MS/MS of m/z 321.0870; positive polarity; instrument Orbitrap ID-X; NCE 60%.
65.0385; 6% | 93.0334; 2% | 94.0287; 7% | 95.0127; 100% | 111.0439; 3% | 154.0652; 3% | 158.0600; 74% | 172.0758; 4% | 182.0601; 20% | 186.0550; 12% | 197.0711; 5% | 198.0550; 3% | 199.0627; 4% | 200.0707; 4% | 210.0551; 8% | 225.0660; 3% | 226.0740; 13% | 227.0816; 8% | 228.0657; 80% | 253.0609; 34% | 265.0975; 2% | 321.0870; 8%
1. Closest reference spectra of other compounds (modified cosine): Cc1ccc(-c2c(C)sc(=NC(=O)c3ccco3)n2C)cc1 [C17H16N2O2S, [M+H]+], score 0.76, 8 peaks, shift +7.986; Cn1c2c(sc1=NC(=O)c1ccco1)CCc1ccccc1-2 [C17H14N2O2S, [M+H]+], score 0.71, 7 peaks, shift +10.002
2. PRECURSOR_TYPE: [M+H]+
3. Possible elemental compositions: C18H12N2O4 (+0.1 ppm), C10H16N4O6S (+2.1 ppm), C9H21ClN2O6S (-3.6 ppm), C19H8N6 (-4.1 ppm); 41 CHNOPSFCl formulas within 5 ppm
4. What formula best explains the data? C18H12N2O4
5. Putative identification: N-[4-(1,3-benzoxazol-2-yl)-3-hydroxyphenyl]-2-furamide
6. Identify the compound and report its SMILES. c1cccc2oc(-c3ccc(NC(=O)c4ccco4)cc3O)nc12
